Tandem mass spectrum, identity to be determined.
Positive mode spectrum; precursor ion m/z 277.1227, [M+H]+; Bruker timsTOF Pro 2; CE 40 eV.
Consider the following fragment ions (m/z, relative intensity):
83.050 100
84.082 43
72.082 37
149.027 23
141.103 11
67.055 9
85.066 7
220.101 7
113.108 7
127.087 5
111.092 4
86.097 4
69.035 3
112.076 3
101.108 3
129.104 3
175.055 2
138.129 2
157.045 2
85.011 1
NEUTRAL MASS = 276.1144
PRECURSOR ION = C11H21N2O4S+
DIAGNOSTIC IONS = 72.082 = valine immonium
FORMULA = C11H20N2O4S
RDBE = 3
SMILES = CC1(C)CNC(=O)C1NS(=O)(=O)CC1CCOC1
